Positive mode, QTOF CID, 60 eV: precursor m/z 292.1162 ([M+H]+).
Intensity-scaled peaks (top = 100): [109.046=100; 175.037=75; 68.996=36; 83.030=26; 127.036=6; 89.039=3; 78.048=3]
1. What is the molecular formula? C13H16F3NO3
2. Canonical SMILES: CN(Cc1ccc(OC(F)(F)F)cc1)C1COCC1O
